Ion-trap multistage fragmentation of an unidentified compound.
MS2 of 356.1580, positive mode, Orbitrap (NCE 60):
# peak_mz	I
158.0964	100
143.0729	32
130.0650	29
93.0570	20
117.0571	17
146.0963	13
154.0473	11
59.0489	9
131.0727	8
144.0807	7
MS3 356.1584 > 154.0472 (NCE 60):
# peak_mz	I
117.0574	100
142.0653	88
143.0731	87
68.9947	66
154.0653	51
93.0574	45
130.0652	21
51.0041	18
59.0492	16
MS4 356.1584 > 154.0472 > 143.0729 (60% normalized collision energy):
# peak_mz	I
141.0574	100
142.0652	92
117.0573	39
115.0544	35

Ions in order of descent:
C17H21F3N3O2+ -(C12H14N2O)-> C5H7F3NO+
1. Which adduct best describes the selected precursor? [M+H-H2O]+
2. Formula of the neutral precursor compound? C17H22F3N3O3
3. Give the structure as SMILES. CC(C)(NC(=O)C(F)(F)F)C(=O)N1CCC(O)(Cc2ccccn2)CC1
